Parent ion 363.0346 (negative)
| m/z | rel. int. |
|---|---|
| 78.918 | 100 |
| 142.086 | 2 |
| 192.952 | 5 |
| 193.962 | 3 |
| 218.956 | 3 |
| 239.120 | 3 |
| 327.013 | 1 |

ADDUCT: [M-H]-
FORMULA: C16H17BrN2O3
FRAGMENTS: 193.962 C8H5BrN-, 78.918 Br-
DIAGNOSTIC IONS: 78.918 = bromide
SMILES: O=C(O)CC1CCN(C(=O)c2cc3cc(Br)ccc3[nH]2)CC1
INSTRUMENT: Bruker timsTOF Pro 2
COLLISION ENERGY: 60 eV
CCS: 185.3
